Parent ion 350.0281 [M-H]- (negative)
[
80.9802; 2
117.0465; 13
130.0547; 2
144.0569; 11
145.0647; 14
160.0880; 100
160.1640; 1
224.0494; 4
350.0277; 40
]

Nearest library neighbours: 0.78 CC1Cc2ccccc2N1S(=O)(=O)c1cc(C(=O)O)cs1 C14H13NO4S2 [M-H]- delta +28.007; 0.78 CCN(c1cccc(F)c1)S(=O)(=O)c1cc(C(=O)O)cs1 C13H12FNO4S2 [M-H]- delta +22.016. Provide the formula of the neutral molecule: C14H13N3O4S2. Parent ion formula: C14H12N3O4S2-. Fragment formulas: 224.0494 C9H10N3O2S-, 160.0880 C9H10N3-, 144.0569 C8H6N3-, 117.0465 C7H5N2-. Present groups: carboxylic acid; aniline nitrogen; nitrile; sulfonamide; benzene ring; thiophene. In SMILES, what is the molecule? CN(C)c1ccc(C#N)c(NS(=O)(=O)c2cc(C(=O)O)cs2)c1. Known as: 5-{[2-cyano-5-(dimethylamino)phenyl]sulfamoyl}thiophene-3-carboxylic acid. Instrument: Bruker timsTOF Pro 2. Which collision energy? 20/40/60 eV combined. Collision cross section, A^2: 177.3.
